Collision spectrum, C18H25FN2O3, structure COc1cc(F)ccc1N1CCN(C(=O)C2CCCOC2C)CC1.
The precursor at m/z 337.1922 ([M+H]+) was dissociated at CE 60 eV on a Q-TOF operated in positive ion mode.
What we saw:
79.0549 (57)
81.0709 (80) C6H9+
99.0813 (58) C6H11O+
109.0455 (141) C7H6F+
112.0568 (101) C6H7FN+
124.0568 (101) C7H7FN+
135.0480 (95) C8H6FN+
136.0566 (270) C8H7FN+
138.0357 (999) C7H5FNO+
139.0448 (453) C7H6FNO+
150.0670 (150)
151.0434 (129) C8H6FNO+
152.0515 (447) C8H7FNO+
154.0663 (72) C8H9FNO+
166.0667 (114) C9H9FNO+
168.0828 (549) C9H11FNO+
179.0622 (55) C9H8FN2O+
193.0785 (73) C10H10FN2O+
208.1015 (66) C11H13FN2O+
211.1253 (83) C11H16FN2O+
Ion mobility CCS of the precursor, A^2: 180.4
